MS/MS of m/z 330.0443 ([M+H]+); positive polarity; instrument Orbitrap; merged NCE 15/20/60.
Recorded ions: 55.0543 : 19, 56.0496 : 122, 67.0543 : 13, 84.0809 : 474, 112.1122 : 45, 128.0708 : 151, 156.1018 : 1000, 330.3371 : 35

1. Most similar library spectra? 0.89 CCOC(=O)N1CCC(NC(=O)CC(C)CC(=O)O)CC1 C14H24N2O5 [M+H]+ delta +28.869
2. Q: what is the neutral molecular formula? C12H16BrN3O3
3. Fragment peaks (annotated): 156.1018 C8H14NO2+; 128.0708 C6H10NO2+; 112.1122 C7H14N+; 84.0809 C5H10N+; 56.0496 C3H6N+
4. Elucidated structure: CCOC(=O)N1CCCC(Oc2ncc(Br)cn2)C1
